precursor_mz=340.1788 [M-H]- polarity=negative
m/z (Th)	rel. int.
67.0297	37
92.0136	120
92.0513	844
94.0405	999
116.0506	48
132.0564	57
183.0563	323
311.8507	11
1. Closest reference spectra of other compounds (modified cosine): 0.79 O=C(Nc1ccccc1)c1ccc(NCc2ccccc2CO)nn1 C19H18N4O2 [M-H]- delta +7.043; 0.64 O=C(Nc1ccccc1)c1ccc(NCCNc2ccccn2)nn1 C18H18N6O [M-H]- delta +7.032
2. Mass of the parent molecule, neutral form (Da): 341.1852
3. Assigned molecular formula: C18H23N5O2
4. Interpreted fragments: 183.0563 C11H7N2O-; 132.0564 C7H6N3-; 94.0405 C4H4N3-; 92.0513 C6H6N-; 92.0136 C5H2NO-
5. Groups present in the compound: amide, tertiary amine, benzene ring, morpholine
6. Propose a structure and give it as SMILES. CC1COCCN1CCNc1ccc(C(=O)Nc2ccccc2)nn1
7. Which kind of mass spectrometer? Bruker timsTOF Pro 2
8. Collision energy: 60 eV
9. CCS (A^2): 192.3
